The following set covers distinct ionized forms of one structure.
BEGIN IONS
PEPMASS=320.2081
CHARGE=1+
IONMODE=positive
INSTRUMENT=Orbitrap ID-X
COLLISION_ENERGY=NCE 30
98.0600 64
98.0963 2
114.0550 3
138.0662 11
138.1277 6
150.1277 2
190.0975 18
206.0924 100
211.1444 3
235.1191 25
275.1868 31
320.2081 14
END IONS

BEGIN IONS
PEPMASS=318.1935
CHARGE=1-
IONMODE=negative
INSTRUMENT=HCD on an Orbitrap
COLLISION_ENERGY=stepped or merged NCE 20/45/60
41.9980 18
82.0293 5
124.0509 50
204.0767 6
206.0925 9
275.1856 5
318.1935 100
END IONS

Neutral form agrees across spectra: 319.2008 from 320.2081 as [M+H]+, 319.2008 from 318.1935 as [M-H]-.
1. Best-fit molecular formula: C16H25N5O2
2. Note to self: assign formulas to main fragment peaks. from the [M-H]- precursor, 206.0925 C10H12N3O2-, 204.0767 C10H10N3O2-, 124.0509 C5H6N3O-, 82.0293 C4H4NO-, 41.9980 CNO-
3. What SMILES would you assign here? Cc1cc(=O)nc(N2CCC(C(N)=O)(N3CCCCC3)CC2)[nH]1
